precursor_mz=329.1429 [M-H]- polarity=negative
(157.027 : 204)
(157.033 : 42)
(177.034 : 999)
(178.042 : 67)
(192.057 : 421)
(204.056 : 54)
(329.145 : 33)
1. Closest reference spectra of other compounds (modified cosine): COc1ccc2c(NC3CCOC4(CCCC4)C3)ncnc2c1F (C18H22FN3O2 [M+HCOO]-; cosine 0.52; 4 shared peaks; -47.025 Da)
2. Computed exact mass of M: 330.1492
3. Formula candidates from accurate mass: C17H19FN4O2 (+2.9 ppm), C20H18N4O (+6.4 ppm), C14H23FN4O2S (-7.3 ppm), C15H29Cl2FO2 (-8.1 ppm), C22H19FN2 (-9.2 ppm); 49 CHNOPSFCl formulas within 10 ppm
4. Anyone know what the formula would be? C17H19FN4O2
5. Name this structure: 1-[(8-fluoro-7-methoxyquinazolin-4-yl)amino]-octahydroindolizin-3-one
6. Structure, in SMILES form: COc1ccc2c(NC3CC(=O)N4CCCCC34)ncnc2c1F
7. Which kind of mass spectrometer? Bruker timsTOF Pro 2
8. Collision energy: 40 eV
9. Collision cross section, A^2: 191.7
